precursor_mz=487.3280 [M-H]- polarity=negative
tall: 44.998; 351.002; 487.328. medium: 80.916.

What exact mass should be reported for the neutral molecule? 488.3363
Predicted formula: C27H44N4O4
Precursor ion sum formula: C27H43N4O4-
Which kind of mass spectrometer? Orbitrap ID-X
Which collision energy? NCE 20
